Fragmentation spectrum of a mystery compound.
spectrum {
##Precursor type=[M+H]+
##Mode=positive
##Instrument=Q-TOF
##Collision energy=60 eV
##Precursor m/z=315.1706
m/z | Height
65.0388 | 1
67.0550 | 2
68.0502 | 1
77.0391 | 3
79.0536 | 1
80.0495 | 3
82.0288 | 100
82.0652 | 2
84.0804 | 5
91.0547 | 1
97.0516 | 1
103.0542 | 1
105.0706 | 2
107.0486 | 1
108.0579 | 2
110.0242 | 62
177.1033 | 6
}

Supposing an [M+H]+ ion, M works out to 315.1706 - 1.0073 = 314.1633 Da.
Elemental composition C18H22N2O3 (+0.9 ppm, RDBE 9), picked from 36 formulas within 10 ppm.
Annotated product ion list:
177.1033 C10H13N2O+, loss of C8H10O2
110.0242 C5H4NO2+, loss of C13H19NO
84.0804 C5H10N+, loss of C13H13NO3; tetrahydropyridinium (piperidine type)
82.0288 C4H4NO+, loss of C14H19NO2
80.0495 C5H6N+, loss of C13H17NO3
Match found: C18H22N2O3 / Cc1cc(C(=O)N2CCC(Oc3c(C)cccc3C)CC2)on1
